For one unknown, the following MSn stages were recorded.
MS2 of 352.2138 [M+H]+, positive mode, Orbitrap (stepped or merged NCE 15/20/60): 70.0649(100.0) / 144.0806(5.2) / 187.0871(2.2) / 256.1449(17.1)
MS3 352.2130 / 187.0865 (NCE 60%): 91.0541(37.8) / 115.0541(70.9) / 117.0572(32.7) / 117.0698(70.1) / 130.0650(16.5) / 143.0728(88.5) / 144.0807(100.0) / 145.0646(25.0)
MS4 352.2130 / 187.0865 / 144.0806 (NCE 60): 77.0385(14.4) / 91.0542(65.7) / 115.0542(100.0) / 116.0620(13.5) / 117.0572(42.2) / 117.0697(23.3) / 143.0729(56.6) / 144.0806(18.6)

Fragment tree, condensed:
C20H26N5O+, minus C9H15N3 gives C11H11N2O+, minus CHNO gives C10H10N+
{"formula": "C20H25N5O", "smiles": "Cc1n[nH]c(C)c1C1CCCN1C(=O)NCCc1c[nH]c2ccccc12"}
